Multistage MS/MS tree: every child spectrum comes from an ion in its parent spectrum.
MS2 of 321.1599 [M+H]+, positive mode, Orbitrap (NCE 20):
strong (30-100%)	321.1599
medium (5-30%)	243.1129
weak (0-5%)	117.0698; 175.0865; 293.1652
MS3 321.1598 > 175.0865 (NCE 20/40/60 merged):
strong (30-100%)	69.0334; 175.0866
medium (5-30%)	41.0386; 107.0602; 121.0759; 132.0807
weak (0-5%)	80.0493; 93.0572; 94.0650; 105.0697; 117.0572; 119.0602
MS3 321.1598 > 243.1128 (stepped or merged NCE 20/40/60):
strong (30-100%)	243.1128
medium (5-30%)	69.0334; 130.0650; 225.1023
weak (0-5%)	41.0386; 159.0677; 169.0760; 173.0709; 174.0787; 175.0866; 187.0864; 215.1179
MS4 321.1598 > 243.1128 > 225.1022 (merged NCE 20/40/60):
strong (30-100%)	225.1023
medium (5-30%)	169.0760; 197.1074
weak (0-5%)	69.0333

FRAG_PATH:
C20H21N2O2+ -(C10H10O)-> C10H11N2O+
C20H21N2O2+ -(C6H6)-> C14H15N2O2+ -(H2O)-> C14H13N2O+
1. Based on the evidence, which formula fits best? C20H20N2O2
2. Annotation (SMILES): O=C1CCCN1c1ccc(NC(=O)C2(c3ccccc3)CC2)cc1
